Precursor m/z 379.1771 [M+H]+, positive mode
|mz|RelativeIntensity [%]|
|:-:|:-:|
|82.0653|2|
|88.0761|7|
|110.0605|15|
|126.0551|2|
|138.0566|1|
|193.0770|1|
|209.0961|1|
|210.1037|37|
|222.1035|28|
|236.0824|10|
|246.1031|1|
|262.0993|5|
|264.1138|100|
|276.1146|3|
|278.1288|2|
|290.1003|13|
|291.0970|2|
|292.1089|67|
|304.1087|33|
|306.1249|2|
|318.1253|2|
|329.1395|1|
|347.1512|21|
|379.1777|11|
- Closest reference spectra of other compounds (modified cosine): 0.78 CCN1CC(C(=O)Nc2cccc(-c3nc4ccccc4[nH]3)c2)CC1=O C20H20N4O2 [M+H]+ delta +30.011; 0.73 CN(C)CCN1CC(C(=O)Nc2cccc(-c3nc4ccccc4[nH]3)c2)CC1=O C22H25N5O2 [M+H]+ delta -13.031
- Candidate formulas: C14H28F2O9 (-0.8 ppm), C21H22N4O3 (+1.7 ppm), C18H26ClF3N2O (+3.3 ppm), C18H32Cl2N2S (+9.3 ppm); 88 CHNOPSFCl formulas within 10 ppm
- Provide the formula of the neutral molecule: C21H22N4O3
- Structure, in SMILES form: COCCN1CC(C(=O)Nc2cccc(-c3nc4ccccc4[nH]3)c2)CC1=O
- Instrument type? Bruker timsTOF Pro 2
- CE: 40 eV
- Collision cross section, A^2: 187.3
